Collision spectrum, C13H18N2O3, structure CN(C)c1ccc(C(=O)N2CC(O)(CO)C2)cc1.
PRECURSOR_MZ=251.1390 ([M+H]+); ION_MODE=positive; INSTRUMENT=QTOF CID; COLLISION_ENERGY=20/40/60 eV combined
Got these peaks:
# LARGE (> 30 %)
148.0762 / 251.1397
# MEDIUM (5–30 %)
77.0395 / 91.0547 / 105.0576 / 120.0810
# SMALL (≤ 5 %)
79.0547 / 104.0496 / 118.0658
